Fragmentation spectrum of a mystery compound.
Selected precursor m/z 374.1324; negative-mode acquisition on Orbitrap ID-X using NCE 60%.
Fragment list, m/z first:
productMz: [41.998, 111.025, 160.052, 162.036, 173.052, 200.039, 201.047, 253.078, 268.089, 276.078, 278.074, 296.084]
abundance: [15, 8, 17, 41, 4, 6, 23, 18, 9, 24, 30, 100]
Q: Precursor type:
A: [M-H]-
Q: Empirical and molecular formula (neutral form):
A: C19H19F2N3O3
Q: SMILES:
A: O=C(NCc1nc2c(c(=O)[nH]1)COCC2)C1(c2c(F)cccc2F)CCC1
